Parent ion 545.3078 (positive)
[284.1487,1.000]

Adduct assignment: [2M+Na]+. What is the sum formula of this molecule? C13H19N5O. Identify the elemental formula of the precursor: C26H38N10NaO2+. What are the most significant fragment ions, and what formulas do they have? 284.1487 C13H19N5NaO+. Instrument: Bruker timsTOF Pro 2. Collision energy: 20 eV. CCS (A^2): 235.8.
